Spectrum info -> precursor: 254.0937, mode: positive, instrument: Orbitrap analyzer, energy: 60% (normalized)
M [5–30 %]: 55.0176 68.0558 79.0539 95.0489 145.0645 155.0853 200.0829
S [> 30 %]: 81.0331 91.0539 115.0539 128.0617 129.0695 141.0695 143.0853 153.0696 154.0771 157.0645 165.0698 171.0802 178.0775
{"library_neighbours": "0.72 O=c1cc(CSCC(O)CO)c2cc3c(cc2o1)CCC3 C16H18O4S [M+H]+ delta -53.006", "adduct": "[M]+", "candidate_formulas": "C16H14O3 (-0.2 ppm), C7H16FN4O3P (-0.6 ppm), C8H18N2O5S (+2.4 ppm), C10H20Cl2N2O (-4.0 ppm); 14 CHNOPSFCl formulas within 5 ppm", "formula": "C16H14O3", "precursor_ion": "C16H14O3+", "fragments": "141.0695 C11H9+, 129.0695 C10H9+, 128.0617 C10H8+, 115.0539 C9H7+, 91.0539 C7H7+", "smiles": "c1ccc(C=C2CCCC(=Cc3ccco3)C2=O)o1"}
